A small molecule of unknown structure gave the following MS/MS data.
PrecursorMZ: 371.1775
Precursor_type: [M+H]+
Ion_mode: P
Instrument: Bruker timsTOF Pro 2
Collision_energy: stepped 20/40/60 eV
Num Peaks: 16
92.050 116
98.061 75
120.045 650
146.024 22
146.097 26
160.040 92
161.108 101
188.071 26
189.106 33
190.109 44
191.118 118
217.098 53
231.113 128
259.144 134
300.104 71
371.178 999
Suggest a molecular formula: C21H23FN2O3. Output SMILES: O=C(CCCOc1ccc(F)cc1)Nc1ccc(C(=O)N2CCCC2)cc1.
